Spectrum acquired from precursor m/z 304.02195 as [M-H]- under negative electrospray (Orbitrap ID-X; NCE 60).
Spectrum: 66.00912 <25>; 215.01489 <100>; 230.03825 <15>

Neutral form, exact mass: 305.0293
Q: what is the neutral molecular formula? C13H11N3O2S2
Write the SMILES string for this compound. C1NC(=S)N(c2nc(-c3ccc(OC)cc3)cs2)C1=O
